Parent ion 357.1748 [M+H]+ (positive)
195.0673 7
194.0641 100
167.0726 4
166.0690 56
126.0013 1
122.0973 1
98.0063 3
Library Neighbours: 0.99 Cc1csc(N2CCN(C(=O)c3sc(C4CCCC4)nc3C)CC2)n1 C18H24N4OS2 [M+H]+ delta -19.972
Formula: C19H24N4OS
Rdbe: 10
Smiles: Cc1nc(C2CCCC2)sc1C(=O)N1CCN(c2ccccn2)CC1
Instrument: Bruker timsTOF Pro 2
Collision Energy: 40 eV
Ccs: 187.5
